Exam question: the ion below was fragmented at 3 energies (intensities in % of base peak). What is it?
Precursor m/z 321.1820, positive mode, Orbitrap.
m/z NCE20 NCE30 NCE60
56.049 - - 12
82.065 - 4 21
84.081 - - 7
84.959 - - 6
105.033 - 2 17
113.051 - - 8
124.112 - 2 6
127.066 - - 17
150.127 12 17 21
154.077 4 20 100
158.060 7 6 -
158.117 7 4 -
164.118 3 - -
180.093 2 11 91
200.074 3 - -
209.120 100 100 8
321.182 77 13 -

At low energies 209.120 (C10H14FN4+) dominates the spectrum; 154.077 (C7H9FN3+) does so at high energies.
Ion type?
[M+H]+
Q: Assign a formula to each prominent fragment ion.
209.120 C10H14FN4+; 180.093 C9H11FN3+; 154.077 C7H9FN3+; 82.065 C5H8N+; 56.049 C3H6N+
What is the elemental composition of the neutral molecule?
C15H21FN6O
What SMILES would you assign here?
Cc1ncnc(N2CCN(Cc3nc(C(C)C)no3)CC2)c1F
